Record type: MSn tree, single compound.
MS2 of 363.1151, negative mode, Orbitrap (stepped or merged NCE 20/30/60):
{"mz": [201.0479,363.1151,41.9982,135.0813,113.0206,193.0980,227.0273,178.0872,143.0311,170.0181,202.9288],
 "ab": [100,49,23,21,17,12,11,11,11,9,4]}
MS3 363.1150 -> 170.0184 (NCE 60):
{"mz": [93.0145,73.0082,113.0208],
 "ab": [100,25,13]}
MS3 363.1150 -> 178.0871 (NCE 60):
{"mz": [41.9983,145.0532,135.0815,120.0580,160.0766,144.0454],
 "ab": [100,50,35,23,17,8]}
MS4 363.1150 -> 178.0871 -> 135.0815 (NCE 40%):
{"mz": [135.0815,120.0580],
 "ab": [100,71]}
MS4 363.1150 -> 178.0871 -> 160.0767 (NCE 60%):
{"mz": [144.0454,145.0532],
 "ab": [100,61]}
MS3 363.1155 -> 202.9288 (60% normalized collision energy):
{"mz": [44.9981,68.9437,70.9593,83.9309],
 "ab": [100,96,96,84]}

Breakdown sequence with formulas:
C18H17F2N2O4- -(C10H13N2O2)-> C8H4F2O2-
C18H17F2N2O4- -(C8H5F2NO2)-> C10H12NO2- -(CHNO)-> C9H11O-
C18H17F2N2O4- -(C8H5F2NO2)-> C10H12NO2- -(H2O)-> C10H10NO-
- What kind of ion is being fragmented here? [M-H]-
- State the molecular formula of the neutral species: C18H18F2N2O4
- Compound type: Benzenoids > Benzene and substituted derivatives > Phenylacetamides
- Resolved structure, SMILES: CCc1c(C(=O)NNC(=O)C(O)c2cc(F)cc(F)c2)ccc(O)c1C
